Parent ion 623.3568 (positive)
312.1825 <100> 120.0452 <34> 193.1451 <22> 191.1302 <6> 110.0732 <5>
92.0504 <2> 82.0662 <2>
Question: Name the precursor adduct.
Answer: [2M+H]+
Question: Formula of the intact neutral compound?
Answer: C17H21N5O
Question: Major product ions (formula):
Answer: 312.1825 C17H22N5O+, 193.1451 C10H17N4+, 191.1302 C10H15N4+, 120.0452 C7H6NO+, 110.0732 C5H8N3+
Question: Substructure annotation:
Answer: amide, pyridine, piperidine
Question: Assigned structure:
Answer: Cc1ccncc1C(=O)N1CCC(c2nnc3n2CCC3)CC1
Question: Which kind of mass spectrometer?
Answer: Bruker timsTOF Pro 2
Question: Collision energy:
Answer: 60 eV
Question: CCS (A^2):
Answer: 240.0
